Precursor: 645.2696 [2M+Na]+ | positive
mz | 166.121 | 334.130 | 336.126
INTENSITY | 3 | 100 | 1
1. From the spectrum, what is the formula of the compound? C15H22ClN3O2
2. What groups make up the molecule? urea; pyridine; aryl chloride
3. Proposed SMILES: O=C(NCCCC1CCCCO1)NCc1ccc(Cl)cn1
4. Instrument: Bruker timsTOF Pro 2
5. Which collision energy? 40 eV
6. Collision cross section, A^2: 247.1
